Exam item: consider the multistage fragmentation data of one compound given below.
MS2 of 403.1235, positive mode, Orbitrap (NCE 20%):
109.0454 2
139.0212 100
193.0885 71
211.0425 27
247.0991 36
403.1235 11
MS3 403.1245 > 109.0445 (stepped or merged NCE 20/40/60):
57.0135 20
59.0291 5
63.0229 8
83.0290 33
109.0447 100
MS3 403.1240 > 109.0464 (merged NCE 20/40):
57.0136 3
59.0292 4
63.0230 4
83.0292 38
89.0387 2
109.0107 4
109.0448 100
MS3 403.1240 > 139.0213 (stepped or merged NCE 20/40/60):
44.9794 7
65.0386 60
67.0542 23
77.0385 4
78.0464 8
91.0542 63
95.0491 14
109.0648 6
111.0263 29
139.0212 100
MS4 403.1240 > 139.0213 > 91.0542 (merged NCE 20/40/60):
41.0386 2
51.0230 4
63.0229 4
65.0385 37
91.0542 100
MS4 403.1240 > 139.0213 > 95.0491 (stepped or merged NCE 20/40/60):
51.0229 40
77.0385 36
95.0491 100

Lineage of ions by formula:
C19H20FN4O3S+ -(C12H14N4O3S)-> C7H6F+
C19H20FN4O3S+ -(C12H13FN4O2)-> C7H7OS+ -(OS)-> C7H7+
C19H20FN4O3S+ -(C12H13FN4O2)-> C7H7OS+ -(CS)-> C6H7O+
Adduct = [M+H]+
Formula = C19H19FN4O3S
Smiles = O=C(CCS(=O)(=O)c1ccc(C)cc1)Nc1ncn(Cc2cccc(F)c2)n1
